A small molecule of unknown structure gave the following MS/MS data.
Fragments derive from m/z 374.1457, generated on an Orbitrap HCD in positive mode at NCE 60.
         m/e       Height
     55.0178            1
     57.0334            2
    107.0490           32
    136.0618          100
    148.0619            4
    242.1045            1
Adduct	[M+H]+
Precursor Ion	C17H20N5O5+
Formula	C17H19N5O5
Class	Purine nucleosides
Groups	phenol; alcohol; benzene ring; imidazole; pyrimidine
Smiles	OCC1OC(n2cnc3c(NCc4ccc(O)cc4)ncnc32)C(O)C1O
Name	N6-(4-Hydroxybenzyl)-adenosine
